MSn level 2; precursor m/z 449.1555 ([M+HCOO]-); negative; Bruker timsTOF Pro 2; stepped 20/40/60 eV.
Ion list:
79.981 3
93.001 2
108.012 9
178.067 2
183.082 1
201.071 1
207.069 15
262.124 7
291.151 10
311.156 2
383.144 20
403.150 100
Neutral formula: C21H25FN2O3S
Enter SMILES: C1CN(S(=O)(=O)CC)CCC1C(=O)NCc1ccc(-c2ccccc2)cc1F
